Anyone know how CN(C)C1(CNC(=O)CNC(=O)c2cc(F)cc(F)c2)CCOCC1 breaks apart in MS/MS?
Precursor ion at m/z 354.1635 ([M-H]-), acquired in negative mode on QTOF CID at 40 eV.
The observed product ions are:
<mz>73.0086 93.0157 113.0220 152.0316 170.0425 196.0216 212.1408 240.1358 354.1631</mz>
<height>5 19 100 11 32 11 25 61 13</height>
<ion>"C6H-" "" "C6H3F2-" "C8H4F2N-" "C8H6F2NO-" "C9H4F2NO2-" "C10H18N3O2-" "C11H18N3O3-" "C17H22F2N3O3-"</ion>
